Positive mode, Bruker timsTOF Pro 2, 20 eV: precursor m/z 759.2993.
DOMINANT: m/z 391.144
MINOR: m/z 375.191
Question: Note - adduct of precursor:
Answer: [2M+Na]+
Question: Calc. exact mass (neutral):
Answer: 368.1548
Question: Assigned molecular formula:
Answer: C18H22F2N2O4
Question: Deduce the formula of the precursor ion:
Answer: C36H44F4N4NaO8+
